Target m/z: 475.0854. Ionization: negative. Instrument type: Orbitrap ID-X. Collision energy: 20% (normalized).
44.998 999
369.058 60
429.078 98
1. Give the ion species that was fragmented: [M+HCOO]-
2. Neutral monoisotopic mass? 430.0866
3. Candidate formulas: C20H19ClN4O3S (+1.3 ppm), C22H20Cl2F4 (-1.4 ppm), C15H27O8PS2 (-3.0 ppm), C13H22Cl2FN6O3P (+4.6 ppm); 165 CHNOPSFCl formulas within 5 ppm
4. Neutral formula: C20H19ClN4O3S
5. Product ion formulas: 429.078 C20H18ClN4O3S-; 369.058 C18H14ClN4OS-; 44.998 CHO2-
6. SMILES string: COC(=O)CC1N=C(c2ccc(Cl)cc2)c2c(sc(CO)c2C)-n2c(C)nnc21
